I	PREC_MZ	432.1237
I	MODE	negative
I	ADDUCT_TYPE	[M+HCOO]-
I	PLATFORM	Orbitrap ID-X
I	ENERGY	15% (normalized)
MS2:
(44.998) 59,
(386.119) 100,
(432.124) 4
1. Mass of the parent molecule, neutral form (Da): 387.1262
2. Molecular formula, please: C19H19ClFN5O
3. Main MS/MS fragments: 386.119 C19H18ClFN5O-
4. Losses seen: CH2O2 (formic acid from the adduct) to 386.119
5. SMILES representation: O=C(NCc1ccc(F)c(Cl)c1)C1CCN(c2nnc3ccccn23)CC1
6. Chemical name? N-[(3-CHLORO-4-FLUOROPHENYL)METHYL]-1-{[1,2,4]TRIAZOLO[4,3-A]PYRIDIN-3-YL}PIPERIDINE-4-CARBOXAMIDE
